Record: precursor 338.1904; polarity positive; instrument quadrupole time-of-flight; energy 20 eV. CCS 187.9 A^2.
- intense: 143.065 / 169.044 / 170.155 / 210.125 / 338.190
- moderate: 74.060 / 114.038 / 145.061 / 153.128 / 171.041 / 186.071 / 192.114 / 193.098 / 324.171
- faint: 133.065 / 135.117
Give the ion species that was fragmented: [M+H]+. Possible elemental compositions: C17H24F5N (+0.7 ppm), C17H27N3O2S (+2.2 ppm), C18H28NO3P (+7.2 ppm); 30 CHNOPSFCl formulas within 10 ppm. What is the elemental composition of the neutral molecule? C17H27N3O2S. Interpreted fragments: 186.071 C7H12N3OS+; 170.155 C10H20NO+; 169.044 C7H9N2OS+; 153.128 C10H17O+; 143.065 C6H11N2S+. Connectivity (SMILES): CC(CNC(=O)NC1CCOC2(CCCCC2)C1)c1nccs1.
